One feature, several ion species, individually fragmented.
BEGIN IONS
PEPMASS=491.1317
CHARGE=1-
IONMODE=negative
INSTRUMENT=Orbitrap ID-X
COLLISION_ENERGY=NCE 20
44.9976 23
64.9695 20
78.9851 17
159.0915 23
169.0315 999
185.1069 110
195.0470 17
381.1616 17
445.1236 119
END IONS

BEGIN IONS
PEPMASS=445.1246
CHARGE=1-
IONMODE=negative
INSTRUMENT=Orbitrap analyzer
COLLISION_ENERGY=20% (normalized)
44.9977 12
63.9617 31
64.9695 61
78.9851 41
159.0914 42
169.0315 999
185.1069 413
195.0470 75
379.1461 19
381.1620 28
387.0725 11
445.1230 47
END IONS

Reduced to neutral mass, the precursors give 446.1335 from 491.1317 as [M+HCOO]-; 446.1319 from 445.1246 as [M-H]-.
formula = C22H26N2O4S2
fragments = from the [M-H]- precursor, 195.0470 C10H11O2S-, 185.1069 C12H13N2-, 169.0315 C8H9O2S-, 159.0914 C10H11N2-, 64.9695 HO2S-
smiles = CCc1ccc(S(=O)(=O)C2CS(=O)(=O)CC2NCCc2c[nH]c3ccccc23)cc1
